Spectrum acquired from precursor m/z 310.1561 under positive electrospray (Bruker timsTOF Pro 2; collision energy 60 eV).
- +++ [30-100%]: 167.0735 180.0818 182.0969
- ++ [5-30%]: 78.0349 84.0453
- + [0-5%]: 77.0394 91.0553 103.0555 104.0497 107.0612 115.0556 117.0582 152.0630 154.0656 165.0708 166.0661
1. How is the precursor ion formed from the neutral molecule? [M+H]+
2. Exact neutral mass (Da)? 309.1477
3. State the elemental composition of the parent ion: C18H20N3O2+
4. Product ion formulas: 182.0969 C13H12N+; 180.0818 C13H10N+; 167.0735 C12H9N+; 84.0453 C4H6NO+; 78.0349 C5H4N+
5. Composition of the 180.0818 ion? C13H10N+
6. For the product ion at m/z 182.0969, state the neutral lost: C5H8N2O2
7. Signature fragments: 91.0553 = benzyl/tropylium
8. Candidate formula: C18H19N3O2
9. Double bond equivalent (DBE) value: 11
10. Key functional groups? amide, lactam, benzene ring, pyridine
11. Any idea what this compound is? (2R)-5-oxo-N-[2-phenyl-1-(pyridin-2-yl)ethyl]pyrrolidine-2-carboxamide
12. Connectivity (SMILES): O=C1CCC(C(=O)NC(Cc2ccccc2)c2ccccn2)N1
